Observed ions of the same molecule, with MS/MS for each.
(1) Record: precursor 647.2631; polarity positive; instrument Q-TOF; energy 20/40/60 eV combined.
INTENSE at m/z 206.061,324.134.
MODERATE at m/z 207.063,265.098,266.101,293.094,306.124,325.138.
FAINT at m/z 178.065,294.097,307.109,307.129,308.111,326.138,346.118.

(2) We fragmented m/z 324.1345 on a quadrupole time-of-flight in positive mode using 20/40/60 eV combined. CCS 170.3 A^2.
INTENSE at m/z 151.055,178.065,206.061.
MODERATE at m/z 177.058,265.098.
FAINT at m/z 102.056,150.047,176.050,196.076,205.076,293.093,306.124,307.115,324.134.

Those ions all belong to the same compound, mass 323.1279 from 647.2631 as [2M+H]+, 323.1272 from 324.1345 as [M+H]+.
- Chemical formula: C18H17N3O3
- Note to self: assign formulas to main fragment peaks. from the [2M+H]+ precursor, 324.134 C18H18N3O3+; 306.124 C18H16N3O2+; 293.094 C17H13N2O3+; 265.098 C16H13N2O2+; 206.061 C14H8NO+
- Structure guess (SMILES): CNC(=O)C(O)CNC(=O)c1ccccc1-c1ccccc1C#N
